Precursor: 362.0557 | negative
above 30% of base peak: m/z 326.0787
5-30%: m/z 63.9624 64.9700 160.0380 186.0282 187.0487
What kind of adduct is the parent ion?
[M+Cl]-
Formulas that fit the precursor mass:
C9H19ClN5O4P (-0.1 ppm), C11H16F3N3O3S (-0.5 ppm), C19H12F3NO (-2.4 ppm), C19H18ClNS (+4.4 ppm); 33 CHNOPSFCl formulas within 5 ppm
Predicted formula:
C11H16F3N3O3S
Losses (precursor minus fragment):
ClH (hydrogen chloride) to 326.0787
Which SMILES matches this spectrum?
CCNS(=O)(=O)c1ccc(C(F)(F)F)nc1NCCOC
MS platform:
Orbitrap ID-X, MSn scans merged into one pseudo-MS2
CE:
stepped or merged NCE 15/20/40/60
